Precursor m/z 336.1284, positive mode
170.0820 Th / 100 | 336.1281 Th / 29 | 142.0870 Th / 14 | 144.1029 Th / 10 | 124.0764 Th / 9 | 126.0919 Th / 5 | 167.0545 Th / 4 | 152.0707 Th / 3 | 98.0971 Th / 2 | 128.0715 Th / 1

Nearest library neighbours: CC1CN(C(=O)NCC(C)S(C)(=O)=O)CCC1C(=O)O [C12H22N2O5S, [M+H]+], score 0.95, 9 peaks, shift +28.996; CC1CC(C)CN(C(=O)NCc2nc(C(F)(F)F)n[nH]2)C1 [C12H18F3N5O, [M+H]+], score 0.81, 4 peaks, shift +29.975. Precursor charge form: [M+H]+. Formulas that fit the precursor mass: C12H16F3N5O3 (+1.8 ppm), C14H22FNO5S (+2.5 ppm), C7H14F5N9O (-9.0 ppm), C14H19F2NO6 (+9.2 ppm); 58 CHNOPSFCl formulas within 10 ppm. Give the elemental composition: C12H16F3N5O3. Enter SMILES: CC1CN(C(=O)NCc2nc(C(F)(F)F)n[nH]2)CCC1C(=O)O. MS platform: Bruker timsTOF Pro 2. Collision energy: 20 eV. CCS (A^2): 173.8.
